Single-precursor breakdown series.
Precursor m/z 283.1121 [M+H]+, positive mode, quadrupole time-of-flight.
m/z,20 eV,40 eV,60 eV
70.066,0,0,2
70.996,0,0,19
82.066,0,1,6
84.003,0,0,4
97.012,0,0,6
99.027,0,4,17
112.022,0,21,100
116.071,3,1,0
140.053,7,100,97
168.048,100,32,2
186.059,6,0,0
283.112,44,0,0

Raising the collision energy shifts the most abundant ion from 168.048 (C8H10NOS+) to 112.022 (C5H6NS+).
1. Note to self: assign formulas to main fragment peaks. 168.048 C8H10NOS+, 140.053 C7H10NS+, 112.022 C5H6NS+
2. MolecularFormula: C13H18N2O3S
3. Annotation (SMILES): Cc1nc(CCCC(=O)N2CCCC2C(=O)O)cs1
